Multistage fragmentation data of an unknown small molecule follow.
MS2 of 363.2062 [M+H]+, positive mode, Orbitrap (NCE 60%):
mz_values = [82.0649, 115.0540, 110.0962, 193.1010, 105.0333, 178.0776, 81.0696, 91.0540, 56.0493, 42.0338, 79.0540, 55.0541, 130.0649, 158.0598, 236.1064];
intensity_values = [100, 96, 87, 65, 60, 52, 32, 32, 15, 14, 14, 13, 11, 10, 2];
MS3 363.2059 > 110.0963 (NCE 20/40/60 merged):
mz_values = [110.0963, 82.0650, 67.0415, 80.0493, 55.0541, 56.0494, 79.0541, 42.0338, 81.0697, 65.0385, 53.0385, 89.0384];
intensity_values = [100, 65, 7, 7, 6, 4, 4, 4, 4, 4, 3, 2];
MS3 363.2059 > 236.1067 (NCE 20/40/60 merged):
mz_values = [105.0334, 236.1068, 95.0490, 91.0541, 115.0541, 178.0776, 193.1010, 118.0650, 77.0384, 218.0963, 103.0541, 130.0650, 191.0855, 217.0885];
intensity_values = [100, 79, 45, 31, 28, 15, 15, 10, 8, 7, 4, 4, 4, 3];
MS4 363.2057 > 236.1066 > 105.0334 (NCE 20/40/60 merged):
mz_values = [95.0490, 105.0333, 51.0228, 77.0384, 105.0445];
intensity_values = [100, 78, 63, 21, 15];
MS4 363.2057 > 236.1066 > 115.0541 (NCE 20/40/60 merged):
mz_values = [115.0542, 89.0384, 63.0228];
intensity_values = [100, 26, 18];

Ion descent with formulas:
C23H27N2O2+ -(C16H15NO2)-> C7H12N+
C23H27N2O2+ -(C7H13NO)-> C16H14NO+ -(C7H7NO)-> C9H7+
Neutral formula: C23H26N2O2
Compound: Solifenacin
Canonical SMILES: O=C(OC1CN2CCC1CC2)N1CCc2ccccc2C1c1ccccc1
